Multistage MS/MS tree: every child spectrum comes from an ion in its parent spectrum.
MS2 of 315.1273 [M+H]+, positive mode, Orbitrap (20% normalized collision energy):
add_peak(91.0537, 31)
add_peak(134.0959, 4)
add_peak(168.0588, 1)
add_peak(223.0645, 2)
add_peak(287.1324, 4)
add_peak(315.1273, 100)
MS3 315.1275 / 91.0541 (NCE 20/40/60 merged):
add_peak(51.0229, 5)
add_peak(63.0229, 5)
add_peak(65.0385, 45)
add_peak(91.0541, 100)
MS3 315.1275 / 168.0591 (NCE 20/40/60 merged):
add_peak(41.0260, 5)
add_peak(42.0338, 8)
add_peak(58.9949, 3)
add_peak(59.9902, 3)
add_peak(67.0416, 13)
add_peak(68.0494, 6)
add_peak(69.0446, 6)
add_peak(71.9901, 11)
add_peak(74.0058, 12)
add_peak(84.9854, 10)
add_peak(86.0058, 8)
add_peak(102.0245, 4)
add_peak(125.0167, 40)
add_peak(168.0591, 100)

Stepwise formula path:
C16H19N4OS+, minus C9H12N4OS gives C7H7+
C16H19N4OS+, minus C9H9NO gives C7H10N3S+
Give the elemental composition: C16H18N4OS
Canonical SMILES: O=C1CN(c2nnc(C3CC3)s2)CCN1Cc1ccccc1
